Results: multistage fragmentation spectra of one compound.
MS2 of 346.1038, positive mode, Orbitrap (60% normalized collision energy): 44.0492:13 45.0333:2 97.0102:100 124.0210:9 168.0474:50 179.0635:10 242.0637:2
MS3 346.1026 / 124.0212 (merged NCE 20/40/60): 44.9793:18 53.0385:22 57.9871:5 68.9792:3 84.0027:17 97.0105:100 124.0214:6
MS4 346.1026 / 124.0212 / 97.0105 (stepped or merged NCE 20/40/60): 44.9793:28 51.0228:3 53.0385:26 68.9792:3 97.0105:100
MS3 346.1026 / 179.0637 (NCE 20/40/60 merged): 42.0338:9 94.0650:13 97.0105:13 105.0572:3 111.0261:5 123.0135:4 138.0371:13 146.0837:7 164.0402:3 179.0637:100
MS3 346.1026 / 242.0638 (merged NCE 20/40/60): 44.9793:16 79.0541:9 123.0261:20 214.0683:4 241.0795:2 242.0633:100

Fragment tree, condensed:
C17H20N3OS2+, minus C11H14N2OS gives C6H6NS+, minus CHN gives C5H5S+
C17H20N3OS2+, minus C8H9NOS gives C9H11N2S+
PRECURSOR_TYPE:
[M+H]+
What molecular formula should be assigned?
C17H19N3OS2
Compound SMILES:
c1sccc1CC(=O)NCCn1nc(C)c(-c2cccs2)c1C
